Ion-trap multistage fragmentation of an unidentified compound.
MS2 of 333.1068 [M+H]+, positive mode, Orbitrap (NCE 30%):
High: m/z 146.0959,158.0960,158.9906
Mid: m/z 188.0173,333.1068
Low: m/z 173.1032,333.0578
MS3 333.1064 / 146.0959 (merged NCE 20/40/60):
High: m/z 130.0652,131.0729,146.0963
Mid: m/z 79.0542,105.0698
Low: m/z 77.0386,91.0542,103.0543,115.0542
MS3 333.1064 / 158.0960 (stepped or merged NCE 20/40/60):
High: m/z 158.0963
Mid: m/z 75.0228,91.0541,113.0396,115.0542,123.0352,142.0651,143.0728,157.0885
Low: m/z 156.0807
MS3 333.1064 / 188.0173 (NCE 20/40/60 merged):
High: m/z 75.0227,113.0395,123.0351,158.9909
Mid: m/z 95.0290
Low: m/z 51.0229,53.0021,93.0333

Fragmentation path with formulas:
C17H18FN2O2S+, minus C7H6FNO2S gives C10H12N+
C17H18FN2O2S+, minus C6H6FNO2S gives C11H12N+
C17H18FN2O2S+, minus C10H11N gives C7H7FNO2S+
- What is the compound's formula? C17H17FN2O2S
- SMILES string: n1(C)c(C)cc2cc(CNS(=O)(=O)c3ccc(F)cc3)ccc21
